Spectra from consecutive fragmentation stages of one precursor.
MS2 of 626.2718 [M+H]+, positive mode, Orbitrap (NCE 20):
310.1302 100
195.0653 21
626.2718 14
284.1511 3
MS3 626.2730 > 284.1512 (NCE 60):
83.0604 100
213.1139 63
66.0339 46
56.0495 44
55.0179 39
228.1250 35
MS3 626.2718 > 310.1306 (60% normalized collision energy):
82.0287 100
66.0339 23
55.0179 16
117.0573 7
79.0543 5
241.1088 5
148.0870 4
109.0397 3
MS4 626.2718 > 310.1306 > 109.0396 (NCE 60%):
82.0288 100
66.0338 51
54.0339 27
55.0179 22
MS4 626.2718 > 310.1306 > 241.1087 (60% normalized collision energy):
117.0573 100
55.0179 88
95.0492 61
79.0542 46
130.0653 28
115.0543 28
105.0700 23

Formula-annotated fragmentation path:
C33H36N7O6+ -(C18H18N2O5)-> C15H18N5O+
C33H36N7O6+ -(C17H20N2O4)-> C16H16N5O2+ -(C3H3NO)-> C13H13N4O+
Question: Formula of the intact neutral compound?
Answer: C33H35N7O6
Question: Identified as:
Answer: CHMFL-BMX-078
Question: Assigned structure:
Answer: C=CC(=O)Nc1cc(Nc2ncc(C(=O)Nc3cc(NC(=O)c4cc(OC)c(OC)c(OC)c4)ccc3C)c(NC)n2)ccc1C
